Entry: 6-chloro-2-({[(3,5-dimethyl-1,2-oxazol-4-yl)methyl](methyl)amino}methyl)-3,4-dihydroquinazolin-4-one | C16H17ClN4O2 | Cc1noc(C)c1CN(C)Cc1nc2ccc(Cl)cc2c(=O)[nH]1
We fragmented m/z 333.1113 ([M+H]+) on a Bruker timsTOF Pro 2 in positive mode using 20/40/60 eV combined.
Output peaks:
strong (>30%): 68.0499 [C4H6N+] 110.0608 [C6H8NO+] 181.0168 [C8H6ClN2O+] 224.0589 [C10H11ClN3O+]
medium (5-30%): 222.0429 [C10H9ClN3O+] 333.1120 [C16H18ClN4O2+]
weak (<5%): 163.0064 [C8H4ClN2+] 163.9911 [C8H3ClNO+] 236.0585 [C11H11ClN3O+]
